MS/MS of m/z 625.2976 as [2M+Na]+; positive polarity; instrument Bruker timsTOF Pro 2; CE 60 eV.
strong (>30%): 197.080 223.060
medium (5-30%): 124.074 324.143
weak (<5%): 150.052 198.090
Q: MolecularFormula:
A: C15H19N5O2
Q: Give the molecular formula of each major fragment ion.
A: 223.060 C10H8N4NaO+, 197.080 C9H10N4Na+, 124.074 C5H11NNaO+
Q: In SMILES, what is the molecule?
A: Cc1cc(NC(=O)NCC2CCCO2)n(-c2ccccn2)n1
